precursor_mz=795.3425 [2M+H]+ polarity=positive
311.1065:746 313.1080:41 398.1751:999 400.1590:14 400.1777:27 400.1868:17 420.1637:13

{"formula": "C18H27N3O5S", "instrument": "Bruker timsTOF Pro 2", "collision_energy": "20 eV", "ccs": "279.7"}
